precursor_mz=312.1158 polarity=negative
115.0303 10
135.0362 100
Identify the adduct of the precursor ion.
[M-H]-
Give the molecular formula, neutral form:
C17H16FN3O2
Top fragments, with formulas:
135.0362 C7H4FN2-, 115.0303 C7H3N2-
Detected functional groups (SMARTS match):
amide, aniline nitrogen, nitrile, benzene ring, aryl fluoride
Identify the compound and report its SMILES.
CNC(=O)COc1cccc(CNc2ccc(F)cc2C#N)c1
Instrument:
Bruker timsTOF Pro 2
Collision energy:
60 eV
Collision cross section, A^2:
178.9
